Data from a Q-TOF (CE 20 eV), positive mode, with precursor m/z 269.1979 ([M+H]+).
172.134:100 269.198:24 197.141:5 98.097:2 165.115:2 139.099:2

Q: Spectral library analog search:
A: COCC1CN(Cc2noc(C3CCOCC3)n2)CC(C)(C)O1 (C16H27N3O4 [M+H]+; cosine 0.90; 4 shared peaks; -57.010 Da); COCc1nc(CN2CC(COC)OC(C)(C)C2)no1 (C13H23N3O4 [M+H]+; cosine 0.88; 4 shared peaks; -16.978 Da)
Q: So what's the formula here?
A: C13H24N4O2
Q: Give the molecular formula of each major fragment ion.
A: 197.141 C9H17N4O+, 172.134 C9H18NO2+
Q: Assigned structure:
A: CCn1ncnc1CN1CC(COC)OC(C)(C)C1
Q: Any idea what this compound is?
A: 4-[(1-ethyl-1H-1,2,4-triazol-5-yl)methyl]-6-(methoxymethyl)-2,2-dimethylmorpholine
